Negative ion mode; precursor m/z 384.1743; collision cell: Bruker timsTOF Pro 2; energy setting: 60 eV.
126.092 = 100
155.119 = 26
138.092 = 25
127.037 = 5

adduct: [M+HCOO]-
neutral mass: 339.1758
formula: C17H23F2N3O2
precursor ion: C18H24F2N3O4-
fragments: 155.119 C8H15N2O-, 138.092 C8H12NO-, 127.037 C7H5F2-, 126.092 C7H12NO-
groups: amide, urea, benzene ring, aryl fluoride
smiles: O=C(CCNC(=O)NCCc1cc(F)cc(F)c1)NC1CCCC1
